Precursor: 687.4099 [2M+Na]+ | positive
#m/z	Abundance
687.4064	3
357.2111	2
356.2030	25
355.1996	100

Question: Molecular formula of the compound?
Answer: C19H28N2O3
Question: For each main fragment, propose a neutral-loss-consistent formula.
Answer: 355.1996 C19H28N2NaO3+
Question: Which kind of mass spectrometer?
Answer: Bruker timsTOF Pro 2
Question: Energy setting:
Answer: 20 eV
Question: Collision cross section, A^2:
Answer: 269.9
